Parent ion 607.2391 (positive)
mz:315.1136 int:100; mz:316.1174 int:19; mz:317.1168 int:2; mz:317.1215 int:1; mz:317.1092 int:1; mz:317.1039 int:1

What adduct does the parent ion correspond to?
[2M+Na]+
Which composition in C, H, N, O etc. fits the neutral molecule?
C15H20N2O2S
Annotate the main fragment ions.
315.1136 C15H20N2NaO2S+
MS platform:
Bruker timsTOF Pro 2
CE:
40 eV
Collision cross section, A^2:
245.1
